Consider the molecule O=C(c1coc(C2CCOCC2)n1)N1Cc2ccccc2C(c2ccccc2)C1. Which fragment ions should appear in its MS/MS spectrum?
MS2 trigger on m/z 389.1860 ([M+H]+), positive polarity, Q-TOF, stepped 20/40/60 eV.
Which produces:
mz                  relative abundance
---------------------------------------
91.0551             59
94.0658             52
106.0654            33
115.0548            363
122.0605            44
124.0761            30
134.0608            30
150.0554            67
152.0698            68
165.0704            42
178.0780            363
180.0660            280
191.0858            28
193.1016            486
197.0927            51
389.1869            1000
